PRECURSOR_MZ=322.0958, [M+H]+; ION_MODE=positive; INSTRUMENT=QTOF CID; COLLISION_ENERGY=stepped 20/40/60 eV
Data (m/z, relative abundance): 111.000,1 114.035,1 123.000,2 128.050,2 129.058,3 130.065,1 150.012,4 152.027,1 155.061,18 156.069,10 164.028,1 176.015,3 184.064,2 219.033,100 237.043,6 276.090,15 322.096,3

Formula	C15H16ClN3O3
Smiles	CCC(NC(=O)c1cc(C)n(-c2ccccc2Cl)n1)C(=O)O
